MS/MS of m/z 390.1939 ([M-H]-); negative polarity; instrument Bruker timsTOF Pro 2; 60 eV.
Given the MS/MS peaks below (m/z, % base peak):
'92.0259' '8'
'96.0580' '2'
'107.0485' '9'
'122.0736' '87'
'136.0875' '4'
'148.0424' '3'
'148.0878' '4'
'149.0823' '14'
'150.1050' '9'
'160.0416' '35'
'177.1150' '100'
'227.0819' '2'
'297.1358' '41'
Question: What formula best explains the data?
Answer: C22H25N5O2
Question: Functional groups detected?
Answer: amide; benzene ring; pyridine; piperidine
Question: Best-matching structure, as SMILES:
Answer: CCc1nc(C2CCN(C(=O)c3cccc(OCc4cccnc4)c3)CC2)n[nH]1
